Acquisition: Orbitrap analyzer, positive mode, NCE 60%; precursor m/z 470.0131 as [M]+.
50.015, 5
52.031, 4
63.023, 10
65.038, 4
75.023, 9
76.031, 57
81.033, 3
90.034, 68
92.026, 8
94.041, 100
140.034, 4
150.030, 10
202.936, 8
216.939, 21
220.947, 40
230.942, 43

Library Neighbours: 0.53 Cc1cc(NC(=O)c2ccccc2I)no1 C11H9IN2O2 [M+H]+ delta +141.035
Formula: C19H13IN5O2+
Fragments: 90.034 C6H4N+; 76.031 C6H4+; 75.023 C6H3+
Name: Iodonitrotetrazolium
Smiles: O=[N+]([O-])c1ccc(-[n+]2nc(-c3ccccc3)nn2-c2ccc(I)cc2)cc1
